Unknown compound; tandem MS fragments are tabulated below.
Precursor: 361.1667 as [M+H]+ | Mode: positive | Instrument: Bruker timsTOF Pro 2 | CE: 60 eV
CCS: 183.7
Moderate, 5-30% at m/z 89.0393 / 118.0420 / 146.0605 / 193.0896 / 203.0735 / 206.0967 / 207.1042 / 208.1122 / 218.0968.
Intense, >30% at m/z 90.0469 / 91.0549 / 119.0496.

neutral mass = 360.1586
precursor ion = C21H21N4O2+
fragments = 218.0968 C16H12N+; 119.0496 C8H7O+; 91.0549 C7H7+; 90.0469 C7H6+; 89.0393 C7H5+
diagnostic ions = 91.0549 = benzyl/tropylium
formula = C21H20N4O2
groups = amide; lactam; benzene ring; imidazole
smiles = CN1CCc2ccc(NC(=O)c3ccc(Cn4ccnc4)cc3)cc2C1=O
name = 4-[(1H-imidazol-1-yl)methyl]-N-(2-methyl-1-oxo-1,2,3,4-tetrahydroisoquinolin-7-yl)benzamide
